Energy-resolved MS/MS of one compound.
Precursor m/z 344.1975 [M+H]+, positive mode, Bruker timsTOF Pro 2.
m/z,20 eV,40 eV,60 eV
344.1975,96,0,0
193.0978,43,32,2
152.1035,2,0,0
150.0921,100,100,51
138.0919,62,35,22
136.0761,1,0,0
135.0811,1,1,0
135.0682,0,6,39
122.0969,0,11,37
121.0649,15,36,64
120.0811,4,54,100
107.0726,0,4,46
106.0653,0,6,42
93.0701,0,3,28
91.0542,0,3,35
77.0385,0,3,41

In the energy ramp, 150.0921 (C9H12NO+) starts as the base peak and 120.0811 (C8H10N+) ends as it.
Formula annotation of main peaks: 193.0978 C10H13N2O2+; 150.0921 C9H12NO+; 138.0919 C8H12NO+; 135.0682 C8H9NO+; 122.0969 C8H12N+; 121.0649 C8H9O+; 120.0811 C8H10N+; 107.0726 C7H9N+
Assigned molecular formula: C19H25N3O3
Candidate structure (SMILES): COc1ccc(CN(C)C(=O)NCc2c(C)cc(C)nc2OC)cc1
Identified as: 1-[(2-methoxy-4,6-dimethylpyridin-3-yl)methyl]-3-[(4-methoxyphenyl)methyl]-3-methylurea
